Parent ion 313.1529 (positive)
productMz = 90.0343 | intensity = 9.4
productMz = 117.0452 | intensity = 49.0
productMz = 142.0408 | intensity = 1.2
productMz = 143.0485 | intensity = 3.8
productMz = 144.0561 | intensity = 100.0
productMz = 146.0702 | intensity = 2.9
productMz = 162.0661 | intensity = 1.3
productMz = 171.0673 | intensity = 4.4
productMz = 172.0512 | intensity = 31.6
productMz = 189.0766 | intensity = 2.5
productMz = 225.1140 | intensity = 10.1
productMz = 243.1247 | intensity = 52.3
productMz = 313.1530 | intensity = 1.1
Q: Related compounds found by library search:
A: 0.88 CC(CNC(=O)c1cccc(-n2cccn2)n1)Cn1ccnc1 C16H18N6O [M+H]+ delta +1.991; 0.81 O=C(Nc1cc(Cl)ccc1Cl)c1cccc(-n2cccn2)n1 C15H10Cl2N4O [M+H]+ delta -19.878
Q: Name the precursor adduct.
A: [M+H]+
Q: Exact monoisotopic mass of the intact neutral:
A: 312.1447
Q: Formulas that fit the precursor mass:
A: C13H29ClN2S2 (-1.4 ppm), C11H25N2O6P (+1.9 ppm), C14H16N8O (+2.9 ppm), C14H24N4S2 (+4.4 ppm); 36 CHNOPSFCl formulas within 10 ppm
Q: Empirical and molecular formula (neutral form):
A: C14H16N8O
Q: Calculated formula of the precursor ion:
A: C14H17N8O+
Q: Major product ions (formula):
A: 243.1247 C13H15N4O+; 225.1140 C13H13N4+; 172.0512 C9H6N3O+; 144.0561 C8H6N3+; 90.0343 C6H4N+
Q: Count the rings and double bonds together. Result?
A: 11
Q: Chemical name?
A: 6-(1H-pyrazol-1-yl)-N-[1-(1H-1,2,3,4-tetrazol-5-yl)butyl]pyridine-2-carboxamide
Q: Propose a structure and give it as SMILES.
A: CCCC(NC(=O)c1cccc(-n2cccn2)n1)c1nnn[nH]1
Q: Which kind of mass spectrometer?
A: Bruker timsTOF Pro 2
Q: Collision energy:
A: stepped 20/40/60 eV
Q: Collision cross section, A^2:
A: 175.9
